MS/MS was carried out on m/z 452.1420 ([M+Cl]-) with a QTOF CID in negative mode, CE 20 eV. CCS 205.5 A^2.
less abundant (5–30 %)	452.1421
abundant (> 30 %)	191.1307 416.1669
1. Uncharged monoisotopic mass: 417.1732
2. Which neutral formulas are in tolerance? C21H25ClFN5O (-1.4 ppm), C16H22F3N7O3 (-2.5 ppm), C12H26F2N7O5P (+6.0 ppm), C14H27F3N5O4P (-6.4 ppm); 127 CHNOPSFCl formulas within 10 ppm
3. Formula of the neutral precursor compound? C21H25ClFN5O
4. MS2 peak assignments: 416.1669 C21H24ClFN5O-; 191.1307 C10H15N4-
5. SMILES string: O=C(NCC1(c2ccc(F)cc2Cl)CC1)N1CCCC(c2n[nH]c(C3CC3)n2)C1
